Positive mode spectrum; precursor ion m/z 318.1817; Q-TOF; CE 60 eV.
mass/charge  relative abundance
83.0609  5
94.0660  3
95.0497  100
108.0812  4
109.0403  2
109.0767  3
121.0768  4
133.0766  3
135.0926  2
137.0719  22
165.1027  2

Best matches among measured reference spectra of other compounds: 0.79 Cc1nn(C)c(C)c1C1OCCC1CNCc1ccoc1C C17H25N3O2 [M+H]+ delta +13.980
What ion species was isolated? [M+H]+
Monoisotopic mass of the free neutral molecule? 317.1739
MolecularFormula: C17H23N3O3
Product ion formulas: 137.0719 C7H9N2O+; 121.0768 C7H9N2+; 109.0767 C6H9N2+; 108.0812 C7H10N+; 95.0497 C6H7O+; 83.0609 C4H7N2+
Any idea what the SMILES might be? Cc1ccc(CN(C)C(=O)C2CCCOC2c2ccnn2C)o1
